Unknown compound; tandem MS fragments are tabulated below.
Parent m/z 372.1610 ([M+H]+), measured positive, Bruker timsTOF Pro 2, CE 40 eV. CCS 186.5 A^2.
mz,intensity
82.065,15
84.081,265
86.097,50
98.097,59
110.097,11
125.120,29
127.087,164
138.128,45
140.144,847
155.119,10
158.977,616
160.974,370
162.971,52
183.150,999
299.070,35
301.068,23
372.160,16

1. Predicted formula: C18H27Cl2N3O
2. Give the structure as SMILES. CC(C)CN1CCC(NC(=O)N(C)Cc2cccc(Cl)c2Cl)CC1
